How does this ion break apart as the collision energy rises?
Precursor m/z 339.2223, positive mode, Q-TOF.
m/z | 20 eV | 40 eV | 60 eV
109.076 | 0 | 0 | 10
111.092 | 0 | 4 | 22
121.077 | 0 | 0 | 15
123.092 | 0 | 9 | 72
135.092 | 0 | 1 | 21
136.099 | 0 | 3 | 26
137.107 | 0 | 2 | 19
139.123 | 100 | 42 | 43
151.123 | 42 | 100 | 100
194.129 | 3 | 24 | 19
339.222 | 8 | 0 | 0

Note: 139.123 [C8H15N2+] is the top peak at low CE, replaced by 151.123 [C9H15N2+] once the energy is high.
1. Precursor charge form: [M+H]+
2. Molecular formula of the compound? C17H30N4OS
3. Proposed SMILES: CCSC1CCC(NC(=O)NCc2c(CC)nn(C)c2CC)C1
